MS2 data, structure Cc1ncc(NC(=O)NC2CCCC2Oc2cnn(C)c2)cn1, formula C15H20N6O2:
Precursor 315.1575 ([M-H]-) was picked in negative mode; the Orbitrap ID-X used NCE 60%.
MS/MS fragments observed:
large [above 30% of base peak]: [108.0562 [C5H6N3-]]
medium [5-30%]: [81.0452 [C4H5N2-], 97.0402 [C4H5N2O-]]
